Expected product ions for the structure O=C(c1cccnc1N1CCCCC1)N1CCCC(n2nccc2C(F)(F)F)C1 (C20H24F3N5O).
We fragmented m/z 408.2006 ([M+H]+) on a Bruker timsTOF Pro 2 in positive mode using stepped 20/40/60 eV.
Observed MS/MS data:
133.077 (12), 135.056 (3), 147.056 (3), 161.072 (31), 171.092 (11), 189.103 (100), 408.202 (43)
CCS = 184.5
